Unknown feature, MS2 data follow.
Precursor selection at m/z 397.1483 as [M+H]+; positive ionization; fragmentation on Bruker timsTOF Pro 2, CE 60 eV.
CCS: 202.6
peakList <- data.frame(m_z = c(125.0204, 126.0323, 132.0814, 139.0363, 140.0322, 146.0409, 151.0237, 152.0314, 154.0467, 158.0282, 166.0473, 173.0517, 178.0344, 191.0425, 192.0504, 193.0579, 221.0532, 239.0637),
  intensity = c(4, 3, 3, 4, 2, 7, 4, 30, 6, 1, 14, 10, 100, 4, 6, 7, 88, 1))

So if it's [M+H]+, the molecule itself is 397.1483 - 1.0073 = 396.1410 Da.
Formula: C21H18F2N4O2, +3.1 ppm, RDBE 14 (one of 151 candidates at 10 ppm).
Interpretation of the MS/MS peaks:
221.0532 C11H7F2N2O+, loss of C10H12N2O
193.0579 C10H7F2N2+, loss of C11H12N2O2
192.0504 C10H6F2N2+, loss of C11H13N2O2
191.0425 C10H5F2N2+, loss of C11H14N2O2
178.0344 C9H4F2N2+, loss of C12H15N2O2
Our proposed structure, c12cc(NC(=O)c3cc(C)n(-c4ccc(F)cc4F)n3)ccc1CCN(C)C2=O, matches the formula C21H18F2N4O2.
